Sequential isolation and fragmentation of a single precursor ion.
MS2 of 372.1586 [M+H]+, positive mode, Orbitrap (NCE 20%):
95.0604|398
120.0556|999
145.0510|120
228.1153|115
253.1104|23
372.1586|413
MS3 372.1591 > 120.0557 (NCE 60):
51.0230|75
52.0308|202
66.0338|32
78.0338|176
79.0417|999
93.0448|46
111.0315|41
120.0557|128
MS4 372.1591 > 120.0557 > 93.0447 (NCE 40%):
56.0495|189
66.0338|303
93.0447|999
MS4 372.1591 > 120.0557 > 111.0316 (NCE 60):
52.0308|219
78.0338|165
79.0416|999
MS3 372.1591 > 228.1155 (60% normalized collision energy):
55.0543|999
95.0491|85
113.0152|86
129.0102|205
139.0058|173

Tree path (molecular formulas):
C19H23ClN5O+ -(C13H17ClN2O)-> C6H6N3+ -(CHN)-> C5H5N2+
{"formula": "C19H22ClN5O", "smiles": "C(CCCCOc1ccc(Cl)cc1)CN=C(NC#N)Nc1ccncc1"}
